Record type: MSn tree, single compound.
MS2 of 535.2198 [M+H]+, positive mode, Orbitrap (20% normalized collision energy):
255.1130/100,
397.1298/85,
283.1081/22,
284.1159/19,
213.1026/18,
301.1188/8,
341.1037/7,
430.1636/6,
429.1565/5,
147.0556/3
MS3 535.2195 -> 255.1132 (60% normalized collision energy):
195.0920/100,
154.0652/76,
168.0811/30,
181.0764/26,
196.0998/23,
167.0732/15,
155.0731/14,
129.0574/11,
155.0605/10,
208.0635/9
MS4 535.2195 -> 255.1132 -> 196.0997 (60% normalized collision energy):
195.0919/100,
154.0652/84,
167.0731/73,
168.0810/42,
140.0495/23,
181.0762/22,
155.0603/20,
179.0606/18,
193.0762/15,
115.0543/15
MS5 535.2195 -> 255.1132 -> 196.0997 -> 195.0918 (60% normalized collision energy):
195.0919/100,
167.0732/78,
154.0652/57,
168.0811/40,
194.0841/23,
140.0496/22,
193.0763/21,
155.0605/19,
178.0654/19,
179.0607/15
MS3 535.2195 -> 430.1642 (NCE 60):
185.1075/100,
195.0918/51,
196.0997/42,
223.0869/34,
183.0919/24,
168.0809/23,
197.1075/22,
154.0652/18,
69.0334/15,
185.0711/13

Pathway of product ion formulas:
C28H31N4O7+ -(C13H16N2O5)-> C15H15N2O2+ -(C2H3O2)-> C13H12N2+ -(H)-> C13H11N2+
- Formula: C28H30N4O7
- Which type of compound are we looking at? Organic acids and derivatives > Carboxylic acids and derivatives > Amino acids, peptides, and analogues
- Suggested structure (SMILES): COC(=O)C(CC1(OC(=O)C(C)C)c2ccccc2N2C(=O)C(C)(C)N(O)C21)n1cnc2ccccc2c1=O
